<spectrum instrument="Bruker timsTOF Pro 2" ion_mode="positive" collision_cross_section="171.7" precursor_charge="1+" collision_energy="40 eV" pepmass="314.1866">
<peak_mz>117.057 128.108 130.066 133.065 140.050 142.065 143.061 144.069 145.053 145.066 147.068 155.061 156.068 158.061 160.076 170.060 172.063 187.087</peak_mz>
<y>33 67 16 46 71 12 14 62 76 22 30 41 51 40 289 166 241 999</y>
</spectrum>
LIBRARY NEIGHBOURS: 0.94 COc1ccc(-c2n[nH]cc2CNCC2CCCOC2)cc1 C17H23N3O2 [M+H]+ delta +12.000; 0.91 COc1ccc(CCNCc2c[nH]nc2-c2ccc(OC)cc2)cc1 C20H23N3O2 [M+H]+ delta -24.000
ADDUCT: [M+H]+
FORMULA: C18H23N3O2
SMILES: COc1ccc(-c2n[nH]cc2CN2CCOC(C3CC3)C2)cc1
